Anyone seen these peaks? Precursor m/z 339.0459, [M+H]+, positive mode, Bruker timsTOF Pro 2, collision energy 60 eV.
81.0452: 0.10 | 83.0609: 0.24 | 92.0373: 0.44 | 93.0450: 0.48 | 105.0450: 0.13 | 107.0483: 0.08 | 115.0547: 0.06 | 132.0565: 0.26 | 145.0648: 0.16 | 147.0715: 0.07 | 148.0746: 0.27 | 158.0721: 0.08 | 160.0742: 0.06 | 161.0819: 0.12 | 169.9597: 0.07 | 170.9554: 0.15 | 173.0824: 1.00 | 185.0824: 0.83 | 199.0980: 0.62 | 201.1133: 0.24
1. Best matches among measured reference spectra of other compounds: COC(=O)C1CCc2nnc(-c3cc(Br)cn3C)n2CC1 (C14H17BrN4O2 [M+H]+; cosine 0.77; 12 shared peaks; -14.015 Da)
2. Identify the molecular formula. C13H15BrN4O2
3. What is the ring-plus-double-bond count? 8
4. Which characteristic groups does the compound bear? ester; methoxy; aryl bromide
5. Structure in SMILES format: COC(=O)C1CCc2nnc(-c3cc(Br)c[nH]3)n2CC1
6. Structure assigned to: methyl 3-(4-bromo-1H-pyrrol-2-yl)-5H,6H,7H,8H,9H-[1,2,4]triazolo[4,3-a]azepine-7-carboxylate
